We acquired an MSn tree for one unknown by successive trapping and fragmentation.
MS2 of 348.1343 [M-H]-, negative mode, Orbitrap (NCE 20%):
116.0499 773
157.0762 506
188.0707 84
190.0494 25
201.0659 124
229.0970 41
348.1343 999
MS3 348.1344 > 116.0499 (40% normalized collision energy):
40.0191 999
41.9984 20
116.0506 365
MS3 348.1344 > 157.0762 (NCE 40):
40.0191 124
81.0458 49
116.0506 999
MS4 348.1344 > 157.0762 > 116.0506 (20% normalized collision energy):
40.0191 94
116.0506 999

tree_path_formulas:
C20H18N3O3- -(C12H12N2O3)-> C8H6N-
C20H18N3O3- -(C10H9NO3)-> C10H9N2- -(C2H3N)-> C8H6N-
{"formula": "C20H19N3O3", "smiles": "c1(C(=O)OCC)cccc(NC(=O)c2cc(C)nn2-c2ccccc2)c1", "name": "ETHYL 3-(3-METHYL-1-PHENYL-1H-PYRAZOLE-5-AMIDO)BENZOATE"}
